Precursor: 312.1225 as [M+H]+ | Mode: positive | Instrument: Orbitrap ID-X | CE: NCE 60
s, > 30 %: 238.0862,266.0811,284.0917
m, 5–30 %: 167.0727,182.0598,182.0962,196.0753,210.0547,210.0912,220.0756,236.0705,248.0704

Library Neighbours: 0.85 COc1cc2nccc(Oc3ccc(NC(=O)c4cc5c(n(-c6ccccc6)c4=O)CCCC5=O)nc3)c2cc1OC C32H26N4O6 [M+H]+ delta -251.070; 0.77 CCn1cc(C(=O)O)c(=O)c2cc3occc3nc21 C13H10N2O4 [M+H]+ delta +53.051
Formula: C18H17NO4
Fragments: 284.0917 C16H14NO4+, 266.0811 C16H12NO3+, 238.0862 C15H12NO2+
Neutral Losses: C2H4 (ethylene) to 284.0917, C2H6O (ethanol) to 266.0811
Name: ethyl 2,5-dioxo-1-phenyl-1,2,5,6,7,8-hexahydro-3-quinolinecarboxylate
Smiles: C1CCc2c(cc(C(=O)OCC)c(=O)n2-c2ccccc2)C1=O
